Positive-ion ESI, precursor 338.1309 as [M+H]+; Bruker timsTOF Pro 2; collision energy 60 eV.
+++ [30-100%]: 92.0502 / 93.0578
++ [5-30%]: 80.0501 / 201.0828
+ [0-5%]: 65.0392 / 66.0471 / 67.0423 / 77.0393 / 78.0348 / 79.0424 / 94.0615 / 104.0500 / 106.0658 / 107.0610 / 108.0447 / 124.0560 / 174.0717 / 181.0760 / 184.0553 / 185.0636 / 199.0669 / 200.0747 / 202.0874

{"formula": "C19H16FN3O2", "smiles": "O=C(c1cc(C2CC2)no1)N(Cc1cccnc1)c1ccc(F)cc1"}
